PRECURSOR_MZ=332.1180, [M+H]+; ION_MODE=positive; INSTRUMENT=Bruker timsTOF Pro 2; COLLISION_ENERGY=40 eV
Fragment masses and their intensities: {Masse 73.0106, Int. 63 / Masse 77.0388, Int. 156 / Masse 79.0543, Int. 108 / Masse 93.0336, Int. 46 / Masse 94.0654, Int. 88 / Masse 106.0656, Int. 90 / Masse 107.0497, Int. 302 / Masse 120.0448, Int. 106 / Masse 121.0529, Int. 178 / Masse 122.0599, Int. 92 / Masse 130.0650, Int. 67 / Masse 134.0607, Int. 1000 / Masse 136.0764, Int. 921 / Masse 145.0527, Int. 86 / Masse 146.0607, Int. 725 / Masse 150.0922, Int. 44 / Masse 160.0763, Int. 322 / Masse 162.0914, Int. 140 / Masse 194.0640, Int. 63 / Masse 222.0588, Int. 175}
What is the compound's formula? C15H17N5O2S. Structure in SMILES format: C=CCn1nnnc1SC1CCN(c2ccccc2OC)C1=O.
